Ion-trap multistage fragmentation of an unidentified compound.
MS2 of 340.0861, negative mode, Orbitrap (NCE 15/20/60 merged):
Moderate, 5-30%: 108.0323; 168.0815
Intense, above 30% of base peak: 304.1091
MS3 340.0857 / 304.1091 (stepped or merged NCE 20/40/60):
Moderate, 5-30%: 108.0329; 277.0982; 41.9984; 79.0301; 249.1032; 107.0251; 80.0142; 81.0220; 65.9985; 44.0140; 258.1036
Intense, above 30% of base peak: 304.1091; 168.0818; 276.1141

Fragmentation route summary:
C18H15ClN3O2-, minus ClH gives C18H14N3O2-
{"adduct": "[M+Cl]-", "formula": "C18H15N3O2", "smiles": "O=C(NN=Cc1ccoc1)c1cc(C2CC2)nc2ccccc12"}
